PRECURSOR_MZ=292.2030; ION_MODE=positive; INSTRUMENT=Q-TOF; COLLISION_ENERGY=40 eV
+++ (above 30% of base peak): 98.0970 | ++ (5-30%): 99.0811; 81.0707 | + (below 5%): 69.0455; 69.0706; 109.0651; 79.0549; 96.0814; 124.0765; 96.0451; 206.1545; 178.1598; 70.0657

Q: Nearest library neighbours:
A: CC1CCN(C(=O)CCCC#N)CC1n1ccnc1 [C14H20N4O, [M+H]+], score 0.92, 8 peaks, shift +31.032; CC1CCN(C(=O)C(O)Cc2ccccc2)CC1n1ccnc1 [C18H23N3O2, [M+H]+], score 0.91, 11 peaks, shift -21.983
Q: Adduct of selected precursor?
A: [M+H]+
Q: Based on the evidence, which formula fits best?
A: C16H25N3O2
Q: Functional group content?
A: amide; alcohol; piperidine; imidazole
Q: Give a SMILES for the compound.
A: CC1CCN(C(=O)C2(O)CCCCC2)CC1n1ccnc1
